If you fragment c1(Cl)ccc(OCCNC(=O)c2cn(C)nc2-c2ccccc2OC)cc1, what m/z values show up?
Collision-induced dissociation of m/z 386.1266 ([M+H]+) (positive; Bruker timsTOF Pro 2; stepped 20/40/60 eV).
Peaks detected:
146.061 <3.9> = C9H8NO+
172.064 <3.9>
174.079 <5.9>
187.087 <10.9> = C11H11N2O+
189.103 <6.0> = C11H13N2O+
200.059 <45.0>
215.082 <100.0>
386.127 <3.8> = C20H21ClN3O3+
Ion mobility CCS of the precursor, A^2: 194.3
